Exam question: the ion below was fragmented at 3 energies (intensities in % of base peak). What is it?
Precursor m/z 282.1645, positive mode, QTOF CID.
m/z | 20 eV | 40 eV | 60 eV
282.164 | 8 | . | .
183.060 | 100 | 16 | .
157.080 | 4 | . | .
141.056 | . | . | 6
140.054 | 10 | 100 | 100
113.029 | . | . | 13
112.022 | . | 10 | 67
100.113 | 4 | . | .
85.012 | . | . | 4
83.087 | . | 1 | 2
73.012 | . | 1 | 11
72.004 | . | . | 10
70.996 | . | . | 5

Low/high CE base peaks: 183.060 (C8H11N2OS+) / 140.054 (C7H10NS+).
How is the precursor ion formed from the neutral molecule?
[M+H]+
What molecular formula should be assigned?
C14H23N3OS
Propose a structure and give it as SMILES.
Cc1csc(CCCNC(=O)NC2CCCC2C)n1
